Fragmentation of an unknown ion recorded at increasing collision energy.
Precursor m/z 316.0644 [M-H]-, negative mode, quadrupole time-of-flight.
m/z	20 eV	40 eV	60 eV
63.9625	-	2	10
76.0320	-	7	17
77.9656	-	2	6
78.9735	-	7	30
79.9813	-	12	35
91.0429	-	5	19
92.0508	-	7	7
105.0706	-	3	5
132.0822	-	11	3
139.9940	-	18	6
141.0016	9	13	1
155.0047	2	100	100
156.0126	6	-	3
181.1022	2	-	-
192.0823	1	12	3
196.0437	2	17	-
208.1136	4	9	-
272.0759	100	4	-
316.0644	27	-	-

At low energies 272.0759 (C15H14NO2S-) dominates the spectrum; 155.0047 (C6H5NO2S-) does so at high energies.
- Major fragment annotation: 272.0759 C15H14NO2S-, 196.0437 C9H10NO2S-, 155.0047 C6H5NO2S-, 141.0016 C6H5O2S-, 139.9940 C6H4O2S-, 132.0822 C9H10N-, 79.9813 H2NO2S-, 78.9735 HNO2S-
- Give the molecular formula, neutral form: C16H15NO4S
- Tentative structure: O=C(O)c1ccc(S(=O)(=O)NCC2Cc3ccccc32)cc1
